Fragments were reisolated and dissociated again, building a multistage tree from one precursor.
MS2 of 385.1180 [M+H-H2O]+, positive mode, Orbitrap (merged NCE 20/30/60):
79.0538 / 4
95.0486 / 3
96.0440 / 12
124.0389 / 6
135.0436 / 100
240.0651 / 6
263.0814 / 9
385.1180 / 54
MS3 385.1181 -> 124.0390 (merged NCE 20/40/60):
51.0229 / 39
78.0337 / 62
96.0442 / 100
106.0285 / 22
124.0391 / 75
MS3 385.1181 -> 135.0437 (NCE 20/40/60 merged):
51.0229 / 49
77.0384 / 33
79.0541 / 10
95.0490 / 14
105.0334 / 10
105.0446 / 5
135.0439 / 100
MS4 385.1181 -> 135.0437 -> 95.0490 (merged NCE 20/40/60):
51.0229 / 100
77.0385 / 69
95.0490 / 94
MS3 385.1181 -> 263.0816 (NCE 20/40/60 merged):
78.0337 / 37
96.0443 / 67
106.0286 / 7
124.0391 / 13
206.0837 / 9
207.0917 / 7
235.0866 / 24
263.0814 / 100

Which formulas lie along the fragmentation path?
C23H17N2O4+ -(C15H10N2O2)-> C8H7O2+ -(C2O)-> C6H7O+
C23H17N2O4+ -(C7H6O2)-> C16H11N2O2+
Formula: C23H18N2O5
Smiles: O=C(CC1(O)C(=O)N(Cc2ccc3c(c2)OCO3)c2ccccc21)c1ccccn1
